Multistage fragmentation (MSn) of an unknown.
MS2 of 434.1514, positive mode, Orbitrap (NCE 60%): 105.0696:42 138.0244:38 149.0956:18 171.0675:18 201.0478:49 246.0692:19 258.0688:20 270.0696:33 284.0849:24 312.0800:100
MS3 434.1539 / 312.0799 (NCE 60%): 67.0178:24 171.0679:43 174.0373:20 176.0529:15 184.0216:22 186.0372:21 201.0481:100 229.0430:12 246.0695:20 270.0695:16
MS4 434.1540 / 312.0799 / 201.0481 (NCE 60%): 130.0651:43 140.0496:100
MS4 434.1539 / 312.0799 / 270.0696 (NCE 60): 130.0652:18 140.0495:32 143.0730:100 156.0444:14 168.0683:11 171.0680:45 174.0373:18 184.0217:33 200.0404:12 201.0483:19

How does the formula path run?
C24H24N3O3S+, minus C8H10O gives C16H14N3O2S+, minus C5H5NO2 gives C11H9N2S+
C24H24N3O3S+, minus C8H10O gives C16H14N3O2S+, minus C2H2O gives C14H12N3OS+
- Fragmented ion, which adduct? [M+H]+
- Assigned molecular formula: C24H23N3O3S
- In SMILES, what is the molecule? Cc1ccc(C)c(OC(C)C(=O)Nc2ccc(-c3csc4nc(C)cc(=O)n34)cc2)c1
